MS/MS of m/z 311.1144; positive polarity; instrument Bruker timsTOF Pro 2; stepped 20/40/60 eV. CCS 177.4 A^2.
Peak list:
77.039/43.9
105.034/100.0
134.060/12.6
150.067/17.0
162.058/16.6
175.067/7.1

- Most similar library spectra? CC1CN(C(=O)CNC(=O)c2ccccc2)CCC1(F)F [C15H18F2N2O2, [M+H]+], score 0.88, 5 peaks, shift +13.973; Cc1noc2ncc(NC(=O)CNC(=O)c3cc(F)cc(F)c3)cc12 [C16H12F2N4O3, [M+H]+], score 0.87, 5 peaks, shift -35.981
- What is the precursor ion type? [M+H]+
- Empirical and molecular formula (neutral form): C16H14N4O3
- What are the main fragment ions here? 150.067 C7H8N3O+, 105.034 C7H5O+, 77.039 C6H5+
- What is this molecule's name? N-{3-methyl-[1,2]oxazolo[5,4-b]pyridin-5-yl}-2-(phenylformamido)acetamide
- Enter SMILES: Cc1noc2ncc(NC(=O)CNC(=O)c3ccccc3)cc12
